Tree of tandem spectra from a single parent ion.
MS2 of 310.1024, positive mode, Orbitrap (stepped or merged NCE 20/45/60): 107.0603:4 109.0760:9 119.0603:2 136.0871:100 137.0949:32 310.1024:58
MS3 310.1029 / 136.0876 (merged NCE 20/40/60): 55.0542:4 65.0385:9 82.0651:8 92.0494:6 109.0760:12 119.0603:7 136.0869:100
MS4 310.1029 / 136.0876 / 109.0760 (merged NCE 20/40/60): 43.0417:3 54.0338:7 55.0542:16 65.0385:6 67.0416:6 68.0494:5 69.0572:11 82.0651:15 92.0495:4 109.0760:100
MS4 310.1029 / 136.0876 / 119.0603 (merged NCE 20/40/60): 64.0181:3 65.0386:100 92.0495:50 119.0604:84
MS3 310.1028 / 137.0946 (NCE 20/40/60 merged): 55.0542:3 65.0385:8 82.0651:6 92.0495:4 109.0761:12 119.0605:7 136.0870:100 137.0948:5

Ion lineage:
C14H17FN3O2S+, minus C7H6FO2S gives C7H11N3+
Anyone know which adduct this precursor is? [M+H]+. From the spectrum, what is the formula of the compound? C14H16FN3O2S. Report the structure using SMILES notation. Cc1ccc(S(=O)(=O)Nc2c3c(nn2C)CCC3)c(F)c1.
